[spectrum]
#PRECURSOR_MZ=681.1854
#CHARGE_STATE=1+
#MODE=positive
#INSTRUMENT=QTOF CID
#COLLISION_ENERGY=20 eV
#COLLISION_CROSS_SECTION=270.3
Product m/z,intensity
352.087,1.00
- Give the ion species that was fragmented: [2M+Na]+
- So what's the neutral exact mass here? 329.0976
- Suggest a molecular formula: C17H13F2N3O2
- Any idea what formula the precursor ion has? C34H26F4N6NaO4+
